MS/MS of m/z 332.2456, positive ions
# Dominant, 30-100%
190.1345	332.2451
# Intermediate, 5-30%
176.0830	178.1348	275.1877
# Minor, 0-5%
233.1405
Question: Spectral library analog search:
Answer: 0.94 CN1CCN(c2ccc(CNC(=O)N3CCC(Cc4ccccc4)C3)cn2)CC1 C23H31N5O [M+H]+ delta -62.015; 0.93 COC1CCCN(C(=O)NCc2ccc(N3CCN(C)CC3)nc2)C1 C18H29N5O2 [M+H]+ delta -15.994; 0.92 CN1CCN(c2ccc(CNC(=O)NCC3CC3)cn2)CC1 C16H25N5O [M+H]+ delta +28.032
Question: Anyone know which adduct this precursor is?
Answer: [M+H]+
Question: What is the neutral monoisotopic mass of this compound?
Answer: 331.2372
Question: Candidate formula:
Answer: C18H29N5O
Question: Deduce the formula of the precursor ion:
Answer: C18H30N5O+
Question: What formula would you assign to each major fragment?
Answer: 275.1877 C15H23N4O+; 190.1345 C11H16N3+; 178.1348 C10H16N3+
Question: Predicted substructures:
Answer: tertiary amine, urea, pyridine, piperazine
Question: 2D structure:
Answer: N(C(=O)NCc1ccc(N2CCN(C)CC2)nc1)C1CCCCC1
Question: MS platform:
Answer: Bruker timsTOF Pro 2
Question: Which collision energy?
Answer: 20 eV
